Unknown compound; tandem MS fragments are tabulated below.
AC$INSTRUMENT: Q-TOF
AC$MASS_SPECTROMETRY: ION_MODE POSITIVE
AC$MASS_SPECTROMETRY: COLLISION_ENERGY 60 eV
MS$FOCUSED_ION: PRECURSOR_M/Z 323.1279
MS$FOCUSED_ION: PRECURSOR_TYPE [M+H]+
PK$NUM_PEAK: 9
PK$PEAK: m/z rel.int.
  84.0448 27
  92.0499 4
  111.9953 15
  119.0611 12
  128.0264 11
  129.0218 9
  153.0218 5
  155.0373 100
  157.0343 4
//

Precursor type [M+H]+; M(neutral) = 323.1279 - 1.0073 = 322.1206 Da.
Taking C15H19ClN4O2 from the 58 candidates at 10 ppm (+3.0 ppm error, RDBE 8).
Peak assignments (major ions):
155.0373 C7H8ClN2+, loss of C8H12N2O2
153.0218 C7H6ClN2+, loss of C8H14N2O2
129.0218 C5H6ClN2+, loss of C10H14N2O2
119.0611 C7H7N2+, loss of C8H13ClN2O2
111.9953 C5H3ClN+, loss of C10H17N3O2
92.0499 C6H6N+, loss of C9H14ClN3O2
84.0448 C4H6NO+, loss of C11H14ClN3O
Fragment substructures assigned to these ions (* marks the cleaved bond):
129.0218 *N(*)c1ncccc1Cl
111.9953 *c1ncccc1Cl
84.0448 *C1CCC(=O)N1
Output: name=5-{2-[4-(3-chloropyridin-2-yl)piperazin-1-yl]-2-oxoethyl}pyrrolidin-2-one; formula=C15H19ClN4O2; smiles=O=C1CCC(CC(=O)N2CCN(c3ncccc3Cl)CC2)N1
Isomers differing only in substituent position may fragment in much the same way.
